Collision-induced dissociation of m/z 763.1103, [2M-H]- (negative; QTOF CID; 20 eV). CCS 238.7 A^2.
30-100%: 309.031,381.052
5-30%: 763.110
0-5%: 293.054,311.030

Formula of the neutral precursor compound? C17H13F3N2O3S
Detected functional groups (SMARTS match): carboxylic acid, methoxy, nitrile, thioether, benzene ring, pyridine, trifluoromethyl
What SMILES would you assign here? FC(F)(F)c1cc(-c2ccc(OC)cc2)nc(SCCC(=O)O)c1C#N
